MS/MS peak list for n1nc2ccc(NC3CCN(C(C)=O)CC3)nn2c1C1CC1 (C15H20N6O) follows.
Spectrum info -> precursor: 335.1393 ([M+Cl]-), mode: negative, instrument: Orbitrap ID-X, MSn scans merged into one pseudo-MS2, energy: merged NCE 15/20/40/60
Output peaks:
strong (>30%): 159.068 [C8H7N4-] 257.152 [C13H17N6-] 299.163 [C15H19N6O-] 335.138
medium (5-30%): 132.057 174.078 [C8H8N5-] 200.094 [C10H10N5-] 267.136 [C14H15N6-]
